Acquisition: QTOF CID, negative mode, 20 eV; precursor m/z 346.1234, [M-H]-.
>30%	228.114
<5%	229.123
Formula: C17H21N3O3S
Major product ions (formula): 228.114 C13H14N3O-
SMILES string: Cc1cccc(CCC(=O)Nc2ccnn2C2CCS(=O)(=O)C2)c1
